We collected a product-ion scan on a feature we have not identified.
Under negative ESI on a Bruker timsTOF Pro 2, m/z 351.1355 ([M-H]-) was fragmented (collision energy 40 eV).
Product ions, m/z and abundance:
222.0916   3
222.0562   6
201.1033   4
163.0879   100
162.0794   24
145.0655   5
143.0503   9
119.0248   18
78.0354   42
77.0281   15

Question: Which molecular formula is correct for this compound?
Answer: C20H20N2O4
Question: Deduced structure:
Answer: O=C(c1cc(C(=O)O)ccn1)N(CCC)C(C)c1cc2ccccc2o1
